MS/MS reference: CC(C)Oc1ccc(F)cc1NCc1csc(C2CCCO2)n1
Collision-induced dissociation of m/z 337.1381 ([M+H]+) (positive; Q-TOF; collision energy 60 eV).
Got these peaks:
+++ (over 30%): 71.0494. ++ (5 to 30%): 70.9951 127.0429 150.0372 164.0501. + (up to 5%): 98.0061 112.0558 136.0219 140.0514 149.0306.
CCS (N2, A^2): 176.4
